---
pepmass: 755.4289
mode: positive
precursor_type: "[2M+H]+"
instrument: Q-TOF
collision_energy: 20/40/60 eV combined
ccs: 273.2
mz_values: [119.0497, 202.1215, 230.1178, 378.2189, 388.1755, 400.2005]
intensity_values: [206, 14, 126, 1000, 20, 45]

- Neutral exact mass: 377.2103
- Which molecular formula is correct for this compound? C23H27N3O2
- Can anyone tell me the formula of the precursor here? C46H55N6O4+
- Can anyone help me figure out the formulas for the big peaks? 378.2189 C23H28N3O2+; 230.1178 C14H16NO2+; 119.0497 C8H7O+
- Annotation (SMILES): Cc1ccc(C(=O)N2CCCC(C(=O)N3CCCC3c3ccncc3)C2)cc1
